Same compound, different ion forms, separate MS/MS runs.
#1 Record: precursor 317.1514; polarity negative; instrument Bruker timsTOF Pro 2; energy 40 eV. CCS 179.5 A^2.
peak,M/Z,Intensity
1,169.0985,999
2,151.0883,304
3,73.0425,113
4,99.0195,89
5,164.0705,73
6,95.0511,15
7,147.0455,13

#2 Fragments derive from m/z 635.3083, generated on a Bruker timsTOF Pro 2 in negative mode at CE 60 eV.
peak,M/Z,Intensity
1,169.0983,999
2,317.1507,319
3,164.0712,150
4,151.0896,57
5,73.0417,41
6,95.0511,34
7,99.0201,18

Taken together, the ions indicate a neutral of 318.1587 from 317.1514 as [M-H]-, 318.1578 from 635.3083 as [2M-H]-.
- Which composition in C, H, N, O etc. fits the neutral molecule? C17H22N2O4
- Write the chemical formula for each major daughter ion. from the [2M-H]- precursor, 317.1507 C17H21N2O4-; 169.0983 C8H13N2O2-; 164.0712 C9H10NO2-; 151.0896 C8H11N2O-; 73.0417 C2H5N2O-
- Proposed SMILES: O=C(O)CC(NC(=O)CN1CCCCCC1=O)c1ccccc1
